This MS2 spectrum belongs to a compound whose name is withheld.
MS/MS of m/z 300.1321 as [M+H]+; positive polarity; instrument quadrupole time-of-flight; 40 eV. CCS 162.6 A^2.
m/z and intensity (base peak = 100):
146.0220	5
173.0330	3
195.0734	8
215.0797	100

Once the [M+H]+ adduct is accounted for, M = 300.1321 - 1.0073 = 299.1248 Da.
We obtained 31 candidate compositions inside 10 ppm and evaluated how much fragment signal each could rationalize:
C9H22N3O6P +0.7 ppm, 100%
C14H16F3N3O +0.9 ppm, 100%
C12H13N9O +1.7 ppm, 100%
C12H21N5S2 +3.3 ppm, 100%
C11H17N5O5 +6.2 ppm, 100%
Explained-intensity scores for C14H16F3N3O and C12H13N9O are indistinguishable; the molecular formula is C14H16F3N3O (+0.9 ppm, RDBE 7).
Annotated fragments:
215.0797 C10H10F3N2+, loss of C4H7NO
195.0734 C10H9F2N2+, loss of C4H8FNO
146.0220 C6H3F3N+, loss of C8H14N2O
Possible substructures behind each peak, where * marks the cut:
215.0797 *C1CCCN1c1cccc(C(F)(F)F)n1
146.0220 *c1cccc(C(F)(F)F)n1
Annotated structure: N-cyclopropyl-1-[6-(trifluoromethyl)pyridin-2-yl]pyrrolidine-2-carboxamide (C14H16F3N3O), O=C(NC1CC1)C1CCCN1c1cccc(C(F)(F)F)n1
Stereochemistry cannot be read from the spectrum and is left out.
